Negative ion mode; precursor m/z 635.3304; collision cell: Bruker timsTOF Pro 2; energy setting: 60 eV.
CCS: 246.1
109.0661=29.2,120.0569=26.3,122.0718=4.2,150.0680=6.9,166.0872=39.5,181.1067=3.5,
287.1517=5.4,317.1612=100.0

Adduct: [2M-H]-
Formula: C16H22N4O3
Smiles: CCc1cc(C)c(C(=O)N(C)CC2OCCC2c2ncn[nH]2)o1
